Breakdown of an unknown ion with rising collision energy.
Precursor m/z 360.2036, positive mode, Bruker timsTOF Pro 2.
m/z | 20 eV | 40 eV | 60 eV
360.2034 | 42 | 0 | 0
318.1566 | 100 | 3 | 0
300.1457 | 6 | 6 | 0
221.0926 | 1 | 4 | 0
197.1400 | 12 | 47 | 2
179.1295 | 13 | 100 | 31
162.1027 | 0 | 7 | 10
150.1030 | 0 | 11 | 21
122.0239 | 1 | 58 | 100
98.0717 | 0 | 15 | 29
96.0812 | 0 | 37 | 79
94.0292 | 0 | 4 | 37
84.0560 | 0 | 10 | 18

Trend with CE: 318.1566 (C15H20N5O3+) dominant early, 122.0239 (C6H4NO2+) dominant late.
{"adduct": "[M+H]+", "fragments": "318.1566 C15H20N5O3+, 197.1400 C9H17N4O+, 179.1295 C9H15N4+, 150.1030 C8H12N3+, 122.0239 C6H4NO2+, 98.0717 C4H8N3+, 96.0812 C6H10N+, 94.0292 C5H4NO+", "formula": "C18H25N5O3", "smiles": "CC(C)Oc1ncccc1C(=O)N1CCCC(O)(Cc2nncn2C)C1"}
